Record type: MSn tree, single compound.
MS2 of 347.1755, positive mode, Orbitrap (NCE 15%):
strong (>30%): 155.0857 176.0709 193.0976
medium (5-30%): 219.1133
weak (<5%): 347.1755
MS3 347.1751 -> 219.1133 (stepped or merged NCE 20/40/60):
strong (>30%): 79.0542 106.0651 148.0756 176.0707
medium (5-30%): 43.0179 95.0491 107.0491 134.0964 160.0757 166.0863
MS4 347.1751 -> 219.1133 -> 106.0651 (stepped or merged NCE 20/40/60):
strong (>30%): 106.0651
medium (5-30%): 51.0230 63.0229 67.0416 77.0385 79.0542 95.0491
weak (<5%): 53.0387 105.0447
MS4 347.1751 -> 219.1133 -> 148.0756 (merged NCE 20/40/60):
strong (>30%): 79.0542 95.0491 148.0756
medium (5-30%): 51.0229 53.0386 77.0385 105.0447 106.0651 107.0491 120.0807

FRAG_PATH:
C22H23N2O2+ -(C10H8)-> C12H15N2O2+ -(C5H7NO2)-> C7H8N+
C22H23N2O2+ -(C10H8)-> C12H15N2O2+ -(C3H5NO)-> C9H10NO+
Adduct	[M+H]+
Formula	C22H22N2O2
Smiles	CC(=O)Nc1ccc(C)c(C(=O)NC(C)c2cccc3ccccc23)c1
Name	PLpro inhibitor
